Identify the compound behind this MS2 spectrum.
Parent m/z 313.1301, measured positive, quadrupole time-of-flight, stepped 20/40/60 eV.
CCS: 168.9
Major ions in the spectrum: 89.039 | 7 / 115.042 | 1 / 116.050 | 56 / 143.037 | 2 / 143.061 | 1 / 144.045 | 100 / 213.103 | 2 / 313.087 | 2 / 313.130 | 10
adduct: [M+H]+
formula: C16H16N4O3
smiles: C1(NC(=O)c2cccc3cc[nH]c23)COCC1Oc1cn[nH]c1
